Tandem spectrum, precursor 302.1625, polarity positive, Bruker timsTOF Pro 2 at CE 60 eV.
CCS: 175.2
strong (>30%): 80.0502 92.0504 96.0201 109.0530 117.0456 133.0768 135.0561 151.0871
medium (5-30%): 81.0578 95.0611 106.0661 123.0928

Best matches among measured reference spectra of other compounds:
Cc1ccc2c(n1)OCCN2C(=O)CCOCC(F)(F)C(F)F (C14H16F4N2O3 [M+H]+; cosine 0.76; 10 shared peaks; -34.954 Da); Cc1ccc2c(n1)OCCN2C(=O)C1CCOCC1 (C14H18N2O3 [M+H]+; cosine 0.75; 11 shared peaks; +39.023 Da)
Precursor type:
[M+H]+
Formula:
C15H19N5O2
Index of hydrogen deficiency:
9
Write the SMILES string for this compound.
Cc1ccc2c(n1)OCCN2C(=O)c1cn(C(C)(C)C)nn1
Compound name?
1-tert-butyl-4-{6-methyl-1H,2H,3H-pyrido[2,3-b][1,4]oxazine-1-carbonyl}-1H-1,2,3-triazole
